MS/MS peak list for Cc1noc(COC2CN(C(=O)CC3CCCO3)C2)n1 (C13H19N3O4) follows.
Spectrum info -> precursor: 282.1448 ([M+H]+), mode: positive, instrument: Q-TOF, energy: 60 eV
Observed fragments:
67.042	11	C4H5N+
67.054	7	C5H7+
69.046	22	C3H5N2+
71.050	100	C4H7O+
83.025	14	C3H3N2O+
95.061	32	C5H7N2+
97.040	30	C4H5N2O+
